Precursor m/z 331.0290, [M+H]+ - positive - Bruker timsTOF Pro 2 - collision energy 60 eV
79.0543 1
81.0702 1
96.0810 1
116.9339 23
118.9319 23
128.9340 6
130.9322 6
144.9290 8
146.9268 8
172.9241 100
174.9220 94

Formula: C12H15BrN2O4
Fragments: 172.9241 C5H2BrO2+; 144.9290 C4H2BrO+; 128.9340 C4H2Br+; 116.9339 C3H2Br+
Smiles: NC(=O)CC1(O)CCCN(C(=O)c2occc2Br)C1
